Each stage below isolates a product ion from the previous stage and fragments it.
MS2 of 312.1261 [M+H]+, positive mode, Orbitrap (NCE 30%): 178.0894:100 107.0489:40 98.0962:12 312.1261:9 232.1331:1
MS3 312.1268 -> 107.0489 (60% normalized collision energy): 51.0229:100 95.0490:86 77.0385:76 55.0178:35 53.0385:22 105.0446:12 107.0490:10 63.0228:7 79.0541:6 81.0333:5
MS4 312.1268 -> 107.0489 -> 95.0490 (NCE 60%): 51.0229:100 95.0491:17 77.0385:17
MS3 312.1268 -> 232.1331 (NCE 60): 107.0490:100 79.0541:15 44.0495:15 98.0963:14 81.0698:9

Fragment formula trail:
C15H22NO4S+ -(C8H15NO3S)-> C7H7O+ -(C)-> C6H7O+
C15H22NO4S+ -(CH4O2S)-> C14H18NO2+
1. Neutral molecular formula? C15H21NO4S
2. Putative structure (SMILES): N1(C(=O)Cc2ccc(O)cc2)CCCC(S(C)(=O)=O)CC1
